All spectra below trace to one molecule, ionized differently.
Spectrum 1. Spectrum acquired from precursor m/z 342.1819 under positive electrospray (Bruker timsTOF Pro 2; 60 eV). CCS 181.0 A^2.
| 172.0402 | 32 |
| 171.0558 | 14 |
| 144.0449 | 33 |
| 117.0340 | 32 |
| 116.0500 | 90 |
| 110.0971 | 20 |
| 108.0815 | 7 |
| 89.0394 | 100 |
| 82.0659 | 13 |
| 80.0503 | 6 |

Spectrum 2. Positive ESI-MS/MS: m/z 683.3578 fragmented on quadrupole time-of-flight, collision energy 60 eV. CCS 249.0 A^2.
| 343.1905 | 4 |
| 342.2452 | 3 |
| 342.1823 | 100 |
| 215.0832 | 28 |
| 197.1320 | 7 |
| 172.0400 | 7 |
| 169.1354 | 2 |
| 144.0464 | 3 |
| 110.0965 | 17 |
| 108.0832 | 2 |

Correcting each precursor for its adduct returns 341.1746 from 342.1819 as [M+H]+; 341.1753 from 683.3578 as [2M+H]+.
MolecularFormula:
C19H23N3O3
Give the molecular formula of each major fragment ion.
from the [M+H]+ precursor, 172.0402 C10H6NO2+; 171.0558 C10H7N2O+; 144.0449 C9H6NO+; 116.0500 C8H6N+; 110.0971 C7H12N+
Output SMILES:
CCN1CCC2OCCN(C(=O)c3ocnc3-c3ccccc3)C2C1
